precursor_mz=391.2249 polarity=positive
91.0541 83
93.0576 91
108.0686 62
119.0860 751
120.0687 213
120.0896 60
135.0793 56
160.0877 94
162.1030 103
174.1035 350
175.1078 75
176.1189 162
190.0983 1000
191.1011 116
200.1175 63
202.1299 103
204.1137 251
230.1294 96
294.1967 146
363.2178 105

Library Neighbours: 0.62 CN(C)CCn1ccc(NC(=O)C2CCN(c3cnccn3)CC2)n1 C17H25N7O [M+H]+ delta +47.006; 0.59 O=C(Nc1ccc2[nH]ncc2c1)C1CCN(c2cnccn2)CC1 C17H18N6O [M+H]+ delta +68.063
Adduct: [M+H]+
Formula: C22H26N6O
Smiles: CCc1ccc(Cn2nnc(C(=O)Nc3cnccc3N3CCCC3)c2C)cc1
Instrument: Bruker timsTOF Pro 2
Collision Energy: 40 eV
Ccs: 206.9
